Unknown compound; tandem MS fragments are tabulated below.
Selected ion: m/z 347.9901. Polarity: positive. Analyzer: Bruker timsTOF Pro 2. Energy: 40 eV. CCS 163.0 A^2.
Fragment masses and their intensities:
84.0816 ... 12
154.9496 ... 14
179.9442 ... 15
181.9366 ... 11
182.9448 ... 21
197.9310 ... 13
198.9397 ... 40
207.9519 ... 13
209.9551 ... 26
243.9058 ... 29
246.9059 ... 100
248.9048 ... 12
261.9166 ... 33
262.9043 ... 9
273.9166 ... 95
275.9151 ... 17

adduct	[M+H]+
formula	C12H14BrNO4S
smiles	CC1CCN(S(=O)(=O)c2cc(Br)ccc2C(=O)O)C1
